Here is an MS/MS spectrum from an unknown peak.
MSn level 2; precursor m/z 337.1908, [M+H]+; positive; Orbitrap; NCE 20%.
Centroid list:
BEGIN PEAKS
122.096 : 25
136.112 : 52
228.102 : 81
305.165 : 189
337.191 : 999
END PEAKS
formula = C21H24N2O2
class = Plumeran-type alkaloids
np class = Alkaloids; Tryptophan alkaloids; Aspidosperma type
smiles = CCC12C=CCN3CCC4(C(=C(C(=O)OC)C1)Nc1ccccc14)C32
name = Tabersonine
